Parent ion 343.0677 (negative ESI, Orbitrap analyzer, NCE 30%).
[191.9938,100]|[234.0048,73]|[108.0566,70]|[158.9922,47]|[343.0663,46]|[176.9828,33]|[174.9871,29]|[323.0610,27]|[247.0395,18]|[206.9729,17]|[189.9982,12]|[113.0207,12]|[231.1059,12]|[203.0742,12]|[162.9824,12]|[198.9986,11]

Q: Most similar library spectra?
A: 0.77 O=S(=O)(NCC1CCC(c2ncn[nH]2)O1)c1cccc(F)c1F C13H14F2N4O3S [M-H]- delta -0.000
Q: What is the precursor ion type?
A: [M-H]-
Q: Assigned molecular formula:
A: C13H14F2N4O3S
Q: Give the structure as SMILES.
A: c1cc(S(=O)(=O)NCC2CCC(c3ncn[nH]3)O2)c(F)cc1F
